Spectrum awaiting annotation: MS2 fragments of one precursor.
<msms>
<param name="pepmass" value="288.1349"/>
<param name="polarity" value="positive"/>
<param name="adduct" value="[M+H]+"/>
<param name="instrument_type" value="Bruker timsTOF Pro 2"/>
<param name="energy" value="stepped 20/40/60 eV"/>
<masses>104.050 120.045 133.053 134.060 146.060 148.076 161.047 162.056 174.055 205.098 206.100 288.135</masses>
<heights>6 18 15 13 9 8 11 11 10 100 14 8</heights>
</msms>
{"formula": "C15H17N3O3", "smiles": "CNC(=O)C1CN(Cc2cc(C)on2)c2ccccc2O1"}
